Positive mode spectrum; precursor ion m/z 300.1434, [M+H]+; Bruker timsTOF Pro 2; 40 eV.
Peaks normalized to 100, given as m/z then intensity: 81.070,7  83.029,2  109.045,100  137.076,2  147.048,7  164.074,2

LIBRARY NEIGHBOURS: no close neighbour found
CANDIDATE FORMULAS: C15H22FNO2S (+2.0 ppm), C12H21ClF3N3 (-5.0 ppm), C15H25NOS2 (-5.5 ppm); 22 CHNOPSFCl formulas within 10 ppm
FORMULA: C15H22FNO2S
DIAGNOSTIC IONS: 109.045 = fluorobenzyl
SMILES: CCC(NCC1CCS(=O)(=O)CC1)c1ccccc1F
